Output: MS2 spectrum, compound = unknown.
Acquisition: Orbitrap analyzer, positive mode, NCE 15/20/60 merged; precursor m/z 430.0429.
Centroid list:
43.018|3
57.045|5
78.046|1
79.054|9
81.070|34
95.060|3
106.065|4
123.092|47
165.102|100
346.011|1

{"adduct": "[M+H]+", "formula": "C16H20BrN3O4S", "smiles": "COc1ccc(S(=O)(=O)NC2(c3noc(C)n3)CCCCC2)cc1Br"}
